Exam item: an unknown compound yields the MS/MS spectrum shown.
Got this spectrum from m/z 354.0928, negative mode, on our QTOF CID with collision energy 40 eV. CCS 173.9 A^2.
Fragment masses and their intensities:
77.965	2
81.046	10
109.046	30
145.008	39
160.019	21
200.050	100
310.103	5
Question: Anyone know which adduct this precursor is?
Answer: [M-H]-
Question: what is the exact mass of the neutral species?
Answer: 355.1002
Question: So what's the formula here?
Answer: C15H18FN3O4S
Question: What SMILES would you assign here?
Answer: c1cc(F)ccc1CC(CC)NS(=O)(=O)c1c(C(=O)O)cnn1C
